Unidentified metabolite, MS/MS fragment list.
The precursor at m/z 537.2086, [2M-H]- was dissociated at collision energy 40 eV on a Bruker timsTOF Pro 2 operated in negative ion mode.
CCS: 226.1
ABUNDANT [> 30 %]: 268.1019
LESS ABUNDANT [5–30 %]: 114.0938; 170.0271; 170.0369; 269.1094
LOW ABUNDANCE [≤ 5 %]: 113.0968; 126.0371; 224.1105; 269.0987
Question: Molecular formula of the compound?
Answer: C13H19NO3S
Question: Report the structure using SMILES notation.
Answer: CC(C)(C)CC(=O)NC(CC(=O)O)c1cccs1
